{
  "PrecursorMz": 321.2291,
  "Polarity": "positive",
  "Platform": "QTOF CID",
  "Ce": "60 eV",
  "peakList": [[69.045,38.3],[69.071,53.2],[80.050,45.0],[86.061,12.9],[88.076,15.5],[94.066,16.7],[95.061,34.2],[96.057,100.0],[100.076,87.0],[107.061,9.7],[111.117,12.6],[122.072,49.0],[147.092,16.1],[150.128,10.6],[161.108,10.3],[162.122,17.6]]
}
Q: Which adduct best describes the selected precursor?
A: [M+H]+
Q: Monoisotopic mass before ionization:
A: 320.2212
Q: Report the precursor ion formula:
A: C17H29N4O2+
Q: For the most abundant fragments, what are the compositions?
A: 122.072 C6H8N3+, 100.076 C5H10NO+, 96.057 C4H6N3+, 80.050 C5H6N+, 69.071 C5H9+
Q: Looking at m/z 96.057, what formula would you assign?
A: C4H6N3+
Q: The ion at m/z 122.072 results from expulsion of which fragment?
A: C11H21NO2
Q: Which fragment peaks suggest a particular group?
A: 100.076 = methylene-morpholinium
Q: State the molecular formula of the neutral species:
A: C17H28N4O2
Q: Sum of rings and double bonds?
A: 6
Q: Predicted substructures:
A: amide; aniline nitrogen; morpholine; pyrazole
Q: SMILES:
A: CC1CCC(Nc2cnn(CC(=O)N3CCOCC3)c2)C(C)C1
